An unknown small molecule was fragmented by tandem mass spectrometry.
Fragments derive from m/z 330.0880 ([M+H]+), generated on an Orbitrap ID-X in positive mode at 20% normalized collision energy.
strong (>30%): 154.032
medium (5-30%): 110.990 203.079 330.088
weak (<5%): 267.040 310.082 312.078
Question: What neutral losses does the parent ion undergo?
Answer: H2O (water) to 312.078
Question: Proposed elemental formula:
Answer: C14H14F3N3OS
Question: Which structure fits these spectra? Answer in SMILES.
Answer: O=C(NCCn1nc(C(F)(F)F)cc1C1CC1)c1ccsc1
